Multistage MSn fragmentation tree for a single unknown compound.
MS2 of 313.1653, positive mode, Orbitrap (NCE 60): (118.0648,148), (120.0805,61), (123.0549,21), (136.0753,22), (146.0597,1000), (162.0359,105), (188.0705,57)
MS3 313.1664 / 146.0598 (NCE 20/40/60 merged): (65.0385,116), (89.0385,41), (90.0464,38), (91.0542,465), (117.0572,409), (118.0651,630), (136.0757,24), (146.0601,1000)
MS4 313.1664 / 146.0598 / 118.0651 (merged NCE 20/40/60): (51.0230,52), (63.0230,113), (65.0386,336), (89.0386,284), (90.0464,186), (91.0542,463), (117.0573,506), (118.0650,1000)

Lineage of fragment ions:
C17H21N4O2+, minus C8H13N3O gives C9H8NO+, minus CO gives C8H8N+
Which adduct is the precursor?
[M+H]+
Predicted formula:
C17H20N4O2
Enter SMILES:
CCc1nn(C)cc1NC(=O)c1ccc2c(c1)CCN2C(C)=O
